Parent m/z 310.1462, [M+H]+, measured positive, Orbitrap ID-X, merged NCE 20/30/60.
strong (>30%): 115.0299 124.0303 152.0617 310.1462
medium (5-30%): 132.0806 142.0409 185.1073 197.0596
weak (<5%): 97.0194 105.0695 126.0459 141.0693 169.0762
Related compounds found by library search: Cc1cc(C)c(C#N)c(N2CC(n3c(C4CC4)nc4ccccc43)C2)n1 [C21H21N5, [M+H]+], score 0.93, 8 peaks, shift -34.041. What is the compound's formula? C17H16FN5. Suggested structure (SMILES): Fc1cnc(N2CC(n3c(C4CC4)nc4ccccc43)C2)nc1.
